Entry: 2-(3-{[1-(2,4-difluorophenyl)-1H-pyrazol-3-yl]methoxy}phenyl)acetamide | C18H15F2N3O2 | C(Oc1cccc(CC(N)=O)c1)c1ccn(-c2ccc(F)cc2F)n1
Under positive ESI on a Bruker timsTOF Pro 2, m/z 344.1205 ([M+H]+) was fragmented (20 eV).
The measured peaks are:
mass:193.058; y:100 | mass:299.099; y:27 | mass:327.094; y:31 | mass:344.122; y:4
Collision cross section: 170.8
